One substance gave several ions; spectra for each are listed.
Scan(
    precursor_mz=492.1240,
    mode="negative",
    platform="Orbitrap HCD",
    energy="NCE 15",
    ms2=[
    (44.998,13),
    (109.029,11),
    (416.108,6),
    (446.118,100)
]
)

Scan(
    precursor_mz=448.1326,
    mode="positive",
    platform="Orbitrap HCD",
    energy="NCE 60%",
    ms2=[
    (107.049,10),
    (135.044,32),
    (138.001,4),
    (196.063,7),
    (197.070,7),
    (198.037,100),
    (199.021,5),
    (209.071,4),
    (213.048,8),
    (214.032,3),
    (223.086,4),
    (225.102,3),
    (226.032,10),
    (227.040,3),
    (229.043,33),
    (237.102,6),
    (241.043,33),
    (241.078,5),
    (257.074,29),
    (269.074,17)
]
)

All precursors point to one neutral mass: 447.1258 from 492.1240 as [M+HCOO]-, 447.1253 from 448.1326 as [M+H]+.
{"formula": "C24H21N3O4S", "fragments": "from the [M+HCOO]- precursor, 446.118 C24H20N3O4S-, 416.108 C23H18N3O3S-", "smiles": "CCN1C(=O)c2cccnc2Sc2cc(CNC(=O)C3COc4ccccc4O3)ccc21"}
